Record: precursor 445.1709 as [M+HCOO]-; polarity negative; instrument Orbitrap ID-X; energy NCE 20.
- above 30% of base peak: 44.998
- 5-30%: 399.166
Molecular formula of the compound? C21H25FN4OS
SMILES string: O=C(CSc1ccc(F)cc1)NC1CCN(c2cc3c(nn2)CCCC3)CC1
